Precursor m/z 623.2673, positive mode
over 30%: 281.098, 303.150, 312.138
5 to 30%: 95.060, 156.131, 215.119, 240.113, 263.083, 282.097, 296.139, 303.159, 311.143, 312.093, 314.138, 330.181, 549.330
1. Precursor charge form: [2M+H]+
2. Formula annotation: C14H21N3O3S
3. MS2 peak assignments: 215.119 C13H15N2O+, 95.060 C5H7N2+
4. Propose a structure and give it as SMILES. CNS(=O)(=O)CC(=O)N1CC(CN)C(c2ccccc2)C1
5. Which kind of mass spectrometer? Bruker timsTOF Pro 2
6. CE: stepped 20/40/60 eV
7. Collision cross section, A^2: 236.6
